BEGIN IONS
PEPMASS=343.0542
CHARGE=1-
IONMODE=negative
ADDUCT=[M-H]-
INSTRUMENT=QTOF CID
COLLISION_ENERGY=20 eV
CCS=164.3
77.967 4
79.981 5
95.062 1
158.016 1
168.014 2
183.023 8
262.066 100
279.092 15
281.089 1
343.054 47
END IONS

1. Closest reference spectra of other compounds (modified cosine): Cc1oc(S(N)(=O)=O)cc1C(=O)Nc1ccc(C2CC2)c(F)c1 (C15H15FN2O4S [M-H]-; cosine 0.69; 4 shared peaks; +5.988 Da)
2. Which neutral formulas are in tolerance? C12H16N4O4S2 (+0.5 ppm), C12H19ClF2N2OS2 (+5.6 ppm), C11H19Cl2FN4OS (-7.5 ppm); 120 CHNOPSFCl formulas within 10 ppm
3. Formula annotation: C12H16N4O4S2
4. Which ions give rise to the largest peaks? 262.066 C12H12N3O2S-, 183.023 C7H7N2O2S-, 79.981 H2NO2S-
5. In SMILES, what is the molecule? Cc1n[nH]c(C)c1S(=O)(=O)Nc1ccc(CS(N)(=O)=O)cc1
